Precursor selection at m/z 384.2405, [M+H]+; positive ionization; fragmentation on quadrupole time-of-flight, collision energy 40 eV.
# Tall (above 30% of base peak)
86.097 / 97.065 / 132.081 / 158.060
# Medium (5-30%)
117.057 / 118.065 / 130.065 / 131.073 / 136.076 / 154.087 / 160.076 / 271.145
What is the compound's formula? C21H29N5O2
What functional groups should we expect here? amide, tertiary amine, benzene ring, piperidine
Report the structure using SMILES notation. Cc1cccc(-n2cc(C(=O)NCC3(N4CCCCC4)CCOCC3)nn2)c1
What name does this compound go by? 1-(3-methylphenyl)-N-{[4-(piperidin-1-yl)oxan-4-yl]methyl}-1H-1,2,3-triazole-4-carboxamide
